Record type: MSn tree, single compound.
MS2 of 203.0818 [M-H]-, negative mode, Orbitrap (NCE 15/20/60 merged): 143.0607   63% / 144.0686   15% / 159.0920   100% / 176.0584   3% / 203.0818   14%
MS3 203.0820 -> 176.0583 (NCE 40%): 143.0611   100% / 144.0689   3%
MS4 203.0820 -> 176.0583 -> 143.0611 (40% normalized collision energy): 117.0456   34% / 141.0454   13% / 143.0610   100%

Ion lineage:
C11H11N2O2- -(C2H3)-> C9H8N2O2- -(HO2)-> C9H7N2-
Q: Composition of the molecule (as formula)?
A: C11H12N2O2
Q: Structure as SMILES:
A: CCc1nc2ccccc2n1CC(=O)O
